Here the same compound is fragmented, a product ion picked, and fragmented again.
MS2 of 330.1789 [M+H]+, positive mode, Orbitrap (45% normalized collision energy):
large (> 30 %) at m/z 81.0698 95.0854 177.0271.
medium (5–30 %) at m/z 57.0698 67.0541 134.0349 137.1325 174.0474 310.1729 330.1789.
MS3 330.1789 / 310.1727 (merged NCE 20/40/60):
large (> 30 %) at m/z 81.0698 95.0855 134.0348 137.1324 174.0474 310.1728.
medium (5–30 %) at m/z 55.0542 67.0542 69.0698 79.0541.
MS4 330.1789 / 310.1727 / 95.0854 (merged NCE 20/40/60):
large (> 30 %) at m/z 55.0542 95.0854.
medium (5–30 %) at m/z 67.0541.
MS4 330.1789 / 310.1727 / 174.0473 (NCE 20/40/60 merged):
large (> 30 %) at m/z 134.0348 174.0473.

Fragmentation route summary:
C16H23F3N3O+, minus FH gives C16H22F2N3O+, minus C9H11F2N3O gives C7H11+
C16H23F3N3O+, minus FH gives C16H22F2N3O+, minus C10H16 gives C6H6F2N3O+
formula: C16H22F3N3O
smiles: Cn1ncc(C(=O)N2CC3(C)CC2CC(C)(C)C3)c1C(F)(F)F
name: 1,3,3-trimethyl-6-[1-methyl-5-(trifluoromethyl)-1H-pyrazole-4-carbonyl]-6-azabicyclo[3.2.1]octane
